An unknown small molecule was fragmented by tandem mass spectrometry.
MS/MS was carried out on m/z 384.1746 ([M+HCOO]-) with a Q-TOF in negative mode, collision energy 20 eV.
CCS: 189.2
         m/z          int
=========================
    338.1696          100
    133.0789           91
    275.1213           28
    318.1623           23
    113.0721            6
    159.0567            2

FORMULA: C17H23F2N3O2
GROUPS: amide, urea, benzene ring, aryl fluoride
SMILES: CC(NC(=O)NCC1(c2ccc(F)cc2)CCC1)C(=O)NCCF
